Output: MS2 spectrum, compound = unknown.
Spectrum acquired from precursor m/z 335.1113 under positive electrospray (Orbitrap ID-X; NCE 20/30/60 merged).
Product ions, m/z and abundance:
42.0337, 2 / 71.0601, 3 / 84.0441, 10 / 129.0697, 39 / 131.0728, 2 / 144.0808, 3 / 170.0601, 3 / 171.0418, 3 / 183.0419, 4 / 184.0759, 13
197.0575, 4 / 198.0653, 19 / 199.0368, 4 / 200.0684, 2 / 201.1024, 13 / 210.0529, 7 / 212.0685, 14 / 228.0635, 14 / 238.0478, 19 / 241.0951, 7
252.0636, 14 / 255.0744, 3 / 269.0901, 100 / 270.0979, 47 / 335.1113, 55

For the [M+H]+ case the neutral comes to 335.1113 - 1.0073 = 334.1040 Da.
Q: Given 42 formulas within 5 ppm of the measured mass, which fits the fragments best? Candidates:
C14H10N10O +0.4 ppm, 96%
C16H13F3N4O -0.4 ppm, 100%
C11H19N4O6P -0.6 ppm, 99%
Candidates C16H13F3N4O and C11H19N4O6P share identical fragment coverage; final call C16H13F3N4O (-0.4 ppm, RDBE 11).
Formulas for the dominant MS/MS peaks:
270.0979 C13H13F3N2O+, loss of C3HN2
269.0901 C13H12F3N2O+, loss of C3H2N2
252.0636 C13H9F3NO+, loss of C3H5N3
241.0951 C12H12F3N2+, loss of C4H2N2O
238.0478 C12H7F3NO+, loss of C4H7N3
210.0529 C11H7F3N+, loss of C5H7N3O
201.1024 C12H13N2O+, loss of C4HF3N2
199.0368 C10H6F3O+, loss of C6H8N4
184.0759 C12H10NO+, loss of C4H4F3N3
Possible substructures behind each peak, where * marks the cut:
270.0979 *Oc1c(C(*)c2ccc(C(F)(F)F)cc2)c(C)nn1C
269.0901 *Oc1c(C(*)c2ccc(C(F)(F)F)cc2)c(C)nn1C
The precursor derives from BQU57 (C16H13F3N4O), SMILES Cc1nn(C)c2c1C(c1ccc(C(F)(F)F)cc1)C(C#N)=C(N)O2.
